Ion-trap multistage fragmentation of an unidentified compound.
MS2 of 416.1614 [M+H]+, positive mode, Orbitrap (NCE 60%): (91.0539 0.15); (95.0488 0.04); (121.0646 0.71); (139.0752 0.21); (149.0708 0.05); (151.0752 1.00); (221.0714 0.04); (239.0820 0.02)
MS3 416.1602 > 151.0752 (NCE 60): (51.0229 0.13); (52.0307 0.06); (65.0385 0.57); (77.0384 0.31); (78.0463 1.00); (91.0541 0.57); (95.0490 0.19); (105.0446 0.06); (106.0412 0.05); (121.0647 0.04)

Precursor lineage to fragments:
C24H22N3O4+ -(C15H11N3O2)-> C9H11O2+
{"formula": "C24H21N3O4", "smiles": "COc1ccc(CNC(=O)c2nn(-c3ccccc3)c3ccccc3c2=O)c(OC)c1"}
